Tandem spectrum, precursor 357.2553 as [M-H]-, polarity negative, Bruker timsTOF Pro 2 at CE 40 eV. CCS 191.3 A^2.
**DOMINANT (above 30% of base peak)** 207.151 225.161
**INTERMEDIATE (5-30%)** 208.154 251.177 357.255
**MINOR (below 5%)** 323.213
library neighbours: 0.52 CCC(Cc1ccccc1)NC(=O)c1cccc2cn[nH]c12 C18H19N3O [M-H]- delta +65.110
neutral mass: 358.2620
formula: C22H34N2O2
precursor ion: C22H33N2O2-
fragments: 251.177 C14H23N2O2-; 225.161 C12H21N2O2-; 207.151 C12H19N2O-
groups: amide, benzene ring
smiles: C(C)(NC(=O)C1CCC(NC(=O)C(C)(C)C)CC1)c1c(C)cccc1C
name: N-[1-(2,6-dimethylphenyl)ethyl]-4-(2,2-dimethylpropanamido)cyclohexane-1-carboxamide
